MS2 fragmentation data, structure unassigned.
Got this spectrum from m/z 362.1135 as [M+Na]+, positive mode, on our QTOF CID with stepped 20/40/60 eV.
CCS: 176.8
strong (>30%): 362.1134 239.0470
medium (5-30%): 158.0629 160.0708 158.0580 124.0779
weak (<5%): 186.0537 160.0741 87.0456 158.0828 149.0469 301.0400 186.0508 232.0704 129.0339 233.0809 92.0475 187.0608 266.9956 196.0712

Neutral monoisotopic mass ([M+Na]+): 362.1135 - 22.9892 = 339.1243 Da
Taking C15H21N3O4S from the 58 candidates at 10 ppm (-2.9 ppm error, RDBE 7).
Fragment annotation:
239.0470 C8H12N2NaO3S+, loss of C7H9NO
160.0741 C8H11NNaO+, loss of C7H10N2O3S
158.0629 C7H12NOS+, loss of C8H9N2NaO3
158.0580 C8H9NNaO+, loss of C7H12N2O3S
All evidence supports C15H21N3O4S with the connectivity Cc1noc(C)c1C(C)NS(=O)(=O)N1CCCC1c1ccco1.
